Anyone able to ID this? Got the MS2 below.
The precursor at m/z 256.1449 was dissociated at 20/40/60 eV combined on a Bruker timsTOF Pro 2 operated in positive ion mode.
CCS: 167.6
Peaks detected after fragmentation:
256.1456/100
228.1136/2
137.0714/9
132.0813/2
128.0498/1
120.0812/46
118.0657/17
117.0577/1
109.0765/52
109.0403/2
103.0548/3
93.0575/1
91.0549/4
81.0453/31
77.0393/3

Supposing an [M+H]+ ion, M works out to 256.1449 - 1.0073 = 255.1376 Da.
The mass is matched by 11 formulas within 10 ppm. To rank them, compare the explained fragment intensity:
C15H17N3O +1.8 ppm, 100%
C12H18FN3O2 -2.7 ppm, 98%
C8H14FN9 +7.9 ppm, 93%
C13H22NO2P -4.7 ppm, 44%
C7H19ClFN7 +0.7 ppm, 41%
Rather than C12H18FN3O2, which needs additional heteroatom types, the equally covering C15H17N3O is selected (+1.8 ppm, RDBE 9).
Breaking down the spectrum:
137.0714 C7H9N2O+, loss of C8H9N
120.0812 C8H10N+, loss of C7H8N2O
118.0657 C8H8N+, loss of C7H10N2O
109.0765 C6H9N2+, loss of C9H9NO
81.0453 C4H5N2+, loss of C11H13NO
Substructure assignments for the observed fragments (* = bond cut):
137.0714 *C(=O)Cc1cnn(CC)c1
120.0812 *N1CCc2ccccc21
118.0657 *N1CCc2ccccc21
109.0765 *Cc1cnn(CC)c1
Spectrum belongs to 1-(2,3-dihydro-1H-indol-1-yl)-2-(1-ethyl-1H-pyrazol-4-yl)ethan-1-one (C15H17N3O); structure given as CCn1cc(CC(=O)N2CCc3ccccc32)cn1.
